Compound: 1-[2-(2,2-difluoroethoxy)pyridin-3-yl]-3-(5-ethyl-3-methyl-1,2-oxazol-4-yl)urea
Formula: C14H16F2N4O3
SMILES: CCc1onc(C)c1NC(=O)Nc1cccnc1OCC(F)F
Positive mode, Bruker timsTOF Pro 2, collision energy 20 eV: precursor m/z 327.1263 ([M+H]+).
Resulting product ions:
86.060=4.8 100.076=6.0 110.048=3.7 110.060=19.9 127.087=30.2 137.035=4.9 175.068=10.5 201.047=61.3 228.095=2.0 271.101=14.1 327.127=100.0
Collision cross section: 171.6
